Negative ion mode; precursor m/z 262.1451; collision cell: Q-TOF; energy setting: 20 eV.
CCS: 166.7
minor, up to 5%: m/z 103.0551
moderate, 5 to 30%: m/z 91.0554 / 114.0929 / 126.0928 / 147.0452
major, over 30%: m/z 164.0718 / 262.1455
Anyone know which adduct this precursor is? [M-H]-. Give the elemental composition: C15H21NO3. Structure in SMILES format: CC(C)CCC(=O)NC(Cc1ccccc1)C(=O)O.
